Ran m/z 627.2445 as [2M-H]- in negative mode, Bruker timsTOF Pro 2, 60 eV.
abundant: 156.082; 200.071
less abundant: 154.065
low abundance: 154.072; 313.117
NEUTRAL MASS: 314.1267
FORMULA: C17H18N2O4
PRECURSOR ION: C34H35N4O8-
FRAGMENTS: 156.082 C11H10N-, 154.065 C11H8N-
RDBE: 10
SMILES: Cn1c(C(=O)N2CCOCC2C(=O)O)ccc1-c1ccccc1
